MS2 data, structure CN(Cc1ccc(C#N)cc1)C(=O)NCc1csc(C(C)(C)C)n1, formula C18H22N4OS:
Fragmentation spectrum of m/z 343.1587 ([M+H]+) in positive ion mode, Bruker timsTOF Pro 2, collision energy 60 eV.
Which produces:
Major, above 30% of base peak:
98.0068, 116.0503
Moderate, 5-30%:
70.9962, 89.0398, 154.0692
Minor, below 5%:
112.0225
CCS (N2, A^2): 185.4
